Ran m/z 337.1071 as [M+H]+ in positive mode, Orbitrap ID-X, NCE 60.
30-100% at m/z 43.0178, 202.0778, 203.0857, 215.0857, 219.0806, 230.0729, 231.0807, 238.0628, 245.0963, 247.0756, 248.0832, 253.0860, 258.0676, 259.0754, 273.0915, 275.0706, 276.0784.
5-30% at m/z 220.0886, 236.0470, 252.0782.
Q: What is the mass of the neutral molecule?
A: 336.0998
Q: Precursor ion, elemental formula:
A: C20H17O5+
Q: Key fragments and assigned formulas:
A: 276.0784 C18H12O3+; 275.0706 C18H11O3+; 258.0676 C18H10O2+; 248.0832 C17H12O2+; 247.0756 C17H11O2+; 238.0628 C15H10O3+; 231.0807 C17H11O+; 230.0729 C17H10O+
Q: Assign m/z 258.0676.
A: C18H10O2+
Q: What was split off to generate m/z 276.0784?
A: C2H5O2
Q: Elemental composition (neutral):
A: C20H16O5
Q: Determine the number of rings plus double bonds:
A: 13
Q: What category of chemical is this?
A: Phenylpropanoids and polyketides / Angucyclines
Q: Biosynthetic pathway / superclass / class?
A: Polyketides > Polycyclic aromatic polyketides > Angucyclines
Q: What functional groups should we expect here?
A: ketone; alcohol; methoxy; benzene ring
Q: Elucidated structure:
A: c1ccc(OC)c2c1C(=O)c1c(ccc3c1C(=O)CC(C)(O)C3)C2=O
Q: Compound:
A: 8-O-methyltetrangomycin
Q: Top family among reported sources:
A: Streptomycetaceae
